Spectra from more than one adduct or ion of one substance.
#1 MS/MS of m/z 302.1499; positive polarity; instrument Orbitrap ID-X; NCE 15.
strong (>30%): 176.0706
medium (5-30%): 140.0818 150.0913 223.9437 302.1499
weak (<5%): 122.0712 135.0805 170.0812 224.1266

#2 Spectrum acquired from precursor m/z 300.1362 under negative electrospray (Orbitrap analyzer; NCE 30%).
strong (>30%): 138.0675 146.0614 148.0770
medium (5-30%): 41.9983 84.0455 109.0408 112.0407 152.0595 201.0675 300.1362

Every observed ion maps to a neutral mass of 301.1426 from 302.1499 as [M+H]+, 301.1435 from 300.1362 as [M-H]-.
Q: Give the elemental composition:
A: C16H19N3O3
Q: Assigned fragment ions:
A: from the [M-H]- precursor, 148.0770 C9H10NO-, 146.0614 C9H8NO-, 138.0675 C6H8N3O-, 109.0408 C5H5N2O-, 84.0455 C4H6NO-
Q: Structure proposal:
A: CCc1onc(C)c1NC(=O)N1CCc2ccc(O)cc2C1
